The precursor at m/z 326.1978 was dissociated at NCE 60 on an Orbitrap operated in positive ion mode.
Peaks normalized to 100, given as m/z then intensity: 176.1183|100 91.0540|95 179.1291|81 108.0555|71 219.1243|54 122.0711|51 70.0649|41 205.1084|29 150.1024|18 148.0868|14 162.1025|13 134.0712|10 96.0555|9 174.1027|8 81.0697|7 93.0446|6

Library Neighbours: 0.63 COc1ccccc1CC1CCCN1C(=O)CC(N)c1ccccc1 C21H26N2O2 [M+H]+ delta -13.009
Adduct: [M+H]+
Candidate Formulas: C18H23N5O (+0.8 ppm), C14H28FNO6 (+1.4 ppm), C10H27N7O3S (+2.8 ppm), C16H28N3O2P (-4.3 ppm), C13H23F4N5 (+4.8 ppm); 11 CHNOPSFCl formulas within 5 ppm
Formula: C18H23N5O
Fragments: 219.1243 C11H15N4O+, 205.1084 C10H13N4O+, 179.1291 C9H15N4+, 176.1183 C10H14N3+, 122.0711 C6H8N3+, 108.0555 C5H6N3+, 91.0540 C7H7+, 70.0649 C4H8N+
Smiles: c1(CNC(=O)NCC2CCN(c3ncccn3)CC2)ccccc1
